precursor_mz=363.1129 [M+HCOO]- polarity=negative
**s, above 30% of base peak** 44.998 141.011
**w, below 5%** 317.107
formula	C17H19ClN2O2
fragments	141.011 C7H6ClO-
rdbe	9
smiles	Cc1cc(Cl)ccc1OCCCC(=O)NCc1cccnc1
instrument	Orbitrap ID-X
collision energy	NCE 15/20/60 merged
